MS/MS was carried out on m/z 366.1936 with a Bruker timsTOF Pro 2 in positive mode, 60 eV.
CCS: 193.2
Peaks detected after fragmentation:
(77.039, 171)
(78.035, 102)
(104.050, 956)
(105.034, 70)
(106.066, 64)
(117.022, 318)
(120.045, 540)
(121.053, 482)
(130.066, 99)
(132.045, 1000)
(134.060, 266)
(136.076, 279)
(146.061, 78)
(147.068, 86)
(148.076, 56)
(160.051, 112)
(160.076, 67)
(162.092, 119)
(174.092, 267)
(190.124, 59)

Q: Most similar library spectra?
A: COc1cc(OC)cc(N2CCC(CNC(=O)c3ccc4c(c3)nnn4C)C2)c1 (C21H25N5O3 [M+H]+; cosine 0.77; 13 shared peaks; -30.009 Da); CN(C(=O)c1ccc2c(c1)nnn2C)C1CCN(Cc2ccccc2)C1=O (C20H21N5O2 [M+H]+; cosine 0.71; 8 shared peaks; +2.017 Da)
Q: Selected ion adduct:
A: [M+H]+
Q: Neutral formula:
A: C20H23N5O2
Q: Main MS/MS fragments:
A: 174.092 C11H12NO+; 136.076 C8H10NO+; 132.045 C8H6NO+; 120.045 C7H6NO+; 104.050 C7H6N+
Q: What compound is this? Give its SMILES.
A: COc1ccccc1N1CCC(NC(=O)c2ccc3c(c2)nnn3C)CC1
Q: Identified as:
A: N-[1-(2-methoxyphenyl)piperidin-4-yl]-1-methyl-1H-1,2,3-benzotriazole-5-carboxamide
